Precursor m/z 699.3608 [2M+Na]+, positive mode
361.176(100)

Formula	C18H22N6O
Precursor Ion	C36H44N12NaO2+
Fragments	361.176 C18H22N6NaO+
Instrument	Bruker timsTOF Pro 2
Collision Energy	40 eV
Ccs	251.2
